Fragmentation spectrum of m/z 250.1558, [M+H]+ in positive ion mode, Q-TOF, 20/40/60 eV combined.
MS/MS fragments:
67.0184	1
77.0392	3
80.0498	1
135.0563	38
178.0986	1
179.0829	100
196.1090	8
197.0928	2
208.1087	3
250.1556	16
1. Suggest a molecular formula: C13H19N3O2
2. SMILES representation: CC1Cc2c(C(=O)NCC3CC3)n[nH]c2C(C)O1
